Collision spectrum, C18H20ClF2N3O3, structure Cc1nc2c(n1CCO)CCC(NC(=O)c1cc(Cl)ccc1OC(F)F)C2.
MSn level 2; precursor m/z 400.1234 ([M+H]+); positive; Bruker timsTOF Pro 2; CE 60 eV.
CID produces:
TALL [over 30%] | 77.039,94.065,118.065,120.081,133.077,135.092,138.092,179.119
MEDIUM [5 to 30%] | 67.055,79.054,91.054,93.070,109.076,154.990,156.987,204.986
